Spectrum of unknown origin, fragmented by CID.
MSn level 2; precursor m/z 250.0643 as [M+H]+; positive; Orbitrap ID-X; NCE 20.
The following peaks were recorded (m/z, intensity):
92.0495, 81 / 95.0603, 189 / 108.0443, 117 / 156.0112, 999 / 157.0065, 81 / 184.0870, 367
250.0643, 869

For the [M+H]+ case the neutral comes to 250.0643 - 1.0073 = 249.0570 Da.
Only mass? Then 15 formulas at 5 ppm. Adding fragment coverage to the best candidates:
C11H11N3O2S -0.7 ppm, 100%
C10H13ClFNO3 +0.9 ppm, 15%
C9H5F2N7 -1.7 ppm, 69%
C6H12ClN7S +2.7 ppm, 15%
C8H9F2N3O4 +3.7 ppm, 21%
Peak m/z 157.0065 is consistent with C5H5N2O2S+, a subformula of C11H11N3O2S but not of C9H5F2N7.
Record: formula C11H11N3O2S; mass accuracy -0.7 ppm; RDBE 8; chosen by fragment support.
Explaining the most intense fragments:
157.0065 C5H5N2O2S+, loss of C6H7N
156.0112 C6H6NO2S+, loss of C5H6N2
95.0603 C5H7N2+, loss of C6H5NO2S
92.0495 C6H6N+, loss of C5H6N2O2S
Top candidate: sulfapyridine, C11H11N3O2S, SMILES Nc1ccc(S(=O)(=O)Nc2ccccn2)cc1
Isomers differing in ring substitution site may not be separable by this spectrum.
